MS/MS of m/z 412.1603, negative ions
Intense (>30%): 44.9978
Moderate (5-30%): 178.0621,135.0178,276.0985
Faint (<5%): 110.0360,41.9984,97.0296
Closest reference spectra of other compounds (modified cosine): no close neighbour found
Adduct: [M+HCOO]-
Possible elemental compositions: C17H20F3N5O (+0.3 ppm), C12H26FN7OS2 (-0.9 ppm), C18H25NO7 (-2.7 ppm), C14H21N7O5 (+4.6 ppm); 29 CHNOPSFCl formulas within 5 ppm
Predicted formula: C17H20F3N5O
What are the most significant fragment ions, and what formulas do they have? 135.0178 C4H2F3N2-, 110.0360 C4H4N3O-, 41.9984 CNO-
Structure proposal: c1(C(=O)N2CCC(n3ccc(C(F)(F)F)n3)CC2)cnn2c1CCCC2
MS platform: Orbitrap ID-X, MSn scans merged into one pseudo-MS2
Which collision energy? stepped or merged NCE 15/20/40/60
